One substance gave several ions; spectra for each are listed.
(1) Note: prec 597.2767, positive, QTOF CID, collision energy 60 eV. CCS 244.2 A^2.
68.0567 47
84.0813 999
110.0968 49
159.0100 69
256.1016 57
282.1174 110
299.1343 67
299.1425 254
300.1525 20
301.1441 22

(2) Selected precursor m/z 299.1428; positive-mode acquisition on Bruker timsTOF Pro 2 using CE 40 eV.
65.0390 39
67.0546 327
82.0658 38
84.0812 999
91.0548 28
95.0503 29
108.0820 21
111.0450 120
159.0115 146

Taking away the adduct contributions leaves 298.1347 from 597.2767 as [2M+H]+; 298.1355 from 299.1428 as [M+H]+.
Question: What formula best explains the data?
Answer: C14H22N2O3S
Question: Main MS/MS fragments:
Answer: from the [M+H]+ precursor, 159.0115 C6H7O3S+; 84.0812 C5H10N+; 82.0658 C5H8N+; 67.0546 C5H7+; 65.0390 C5H5+
Question: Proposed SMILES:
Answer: c1(C)cc(S(=O)(=O)N(C)C2CC3CCC(C2)N3)c(C)o1
